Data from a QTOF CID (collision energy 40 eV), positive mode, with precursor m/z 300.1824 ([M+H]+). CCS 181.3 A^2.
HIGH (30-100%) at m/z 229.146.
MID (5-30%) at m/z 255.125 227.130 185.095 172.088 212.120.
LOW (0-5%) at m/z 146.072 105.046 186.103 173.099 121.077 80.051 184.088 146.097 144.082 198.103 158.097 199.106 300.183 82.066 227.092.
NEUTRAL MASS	299.1746
PRECURSOR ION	C16H22N5O+
FRAGMENTS	255.125 C14H15N4O+, 229.146 C13H17N4+, 227.130 C13H15N4+
NEUTRAL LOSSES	C2H7N (dimethylamine or ethylamine) to 255.125
FORMULA	C16H21N5O
RDBE	9
GROUPS	urea; pyridine; piperidine; pyrazole
SMILES	CCNC(=O)N1CCC(c2cc(-c3ccncc3)[nH]n2)CC1
NAME	N-ethyl-4-[5-(pyridin-4-yl)-1H-pyrazol-3-yl]piperidine-1-carboxamide
